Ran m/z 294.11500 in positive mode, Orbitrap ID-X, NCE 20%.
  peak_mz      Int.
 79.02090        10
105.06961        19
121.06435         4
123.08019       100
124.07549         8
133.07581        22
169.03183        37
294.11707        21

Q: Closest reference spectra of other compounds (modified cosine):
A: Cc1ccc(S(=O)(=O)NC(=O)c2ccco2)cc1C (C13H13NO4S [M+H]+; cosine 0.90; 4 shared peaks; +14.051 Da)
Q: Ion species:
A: [M+H-H2O]+
Q: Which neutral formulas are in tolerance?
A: C12H19F2NO6 (+0.8 ppm), C18H18ClN3 (-2.0 ppm), C15H21NO4S (-2.7 ppm); 16 CHNOPSFCl formulas within 5 ppm
Q: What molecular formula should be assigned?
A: C15H21NO4S
Q: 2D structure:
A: C1CC(CCC(=O)O)N(S(=O)(=O)c2cc(C)ccc2C)C1
